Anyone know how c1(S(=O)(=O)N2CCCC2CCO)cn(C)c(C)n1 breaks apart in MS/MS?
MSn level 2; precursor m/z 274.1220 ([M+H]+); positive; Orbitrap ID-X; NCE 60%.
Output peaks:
mass/charge|RA (%)|Annotation
42.0337|100|C2H4N+
53.0384|10|C4H5+
54.0336|21|C3H4N+
70.0648|26|C4H8N+
79.0539|43|C6H7+
81.0696|27|C6H9+
95.0601|40|C5H7N2+
177.0329|66|
